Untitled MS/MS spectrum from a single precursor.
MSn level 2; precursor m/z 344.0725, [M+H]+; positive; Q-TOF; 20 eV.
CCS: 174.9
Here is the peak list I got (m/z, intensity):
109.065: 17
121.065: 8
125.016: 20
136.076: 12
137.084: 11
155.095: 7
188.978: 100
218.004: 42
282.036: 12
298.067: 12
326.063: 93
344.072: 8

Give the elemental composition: C15H18ClNO4S. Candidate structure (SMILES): Cc1cc(S(=O)(=O)N2CC(C(=O)O)C(C3CC3)C2)ccc1Cl.
